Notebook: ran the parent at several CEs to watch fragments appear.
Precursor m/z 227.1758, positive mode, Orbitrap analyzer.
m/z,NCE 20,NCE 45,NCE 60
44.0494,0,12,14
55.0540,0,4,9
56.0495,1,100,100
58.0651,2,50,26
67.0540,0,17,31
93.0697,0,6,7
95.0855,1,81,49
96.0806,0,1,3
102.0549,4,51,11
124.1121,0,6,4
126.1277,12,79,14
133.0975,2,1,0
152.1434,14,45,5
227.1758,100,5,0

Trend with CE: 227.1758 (C12H23N2O2+) dominant early, 56.0495 (C3H6N+) dominant late.
adduct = [M+H]+
formula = C12H22N2O2
smiles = CN1CCN(CC(=O)O)C2(CCCCC2)C1
